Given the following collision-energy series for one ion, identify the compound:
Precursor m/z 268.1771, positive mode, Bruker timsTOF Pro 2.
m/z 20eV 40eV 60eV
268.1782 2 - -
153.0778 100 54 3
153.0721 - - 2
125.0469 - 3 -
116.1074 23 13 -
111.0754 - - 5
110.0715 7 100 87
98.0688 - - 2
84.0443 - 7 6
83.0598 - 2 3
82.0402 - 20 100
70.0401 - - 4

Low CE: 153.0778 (C6H9N4O+) most intense. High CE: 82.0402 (C3H4N3+) most intense.
Question: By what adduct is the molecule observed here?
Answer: [M+H]+
Question: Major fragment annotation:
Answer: 153.0778 C6H9N4O+; 116.1074 C6H14NO+; 110.0715 C5H8N3+; 82.0402 C3H4N3+
Question: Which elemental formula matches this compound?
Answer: C12H21N5O2
Question: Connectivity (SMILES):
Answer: C(NC(=O)N1CC(C)OCC1C)c1nncn1CC
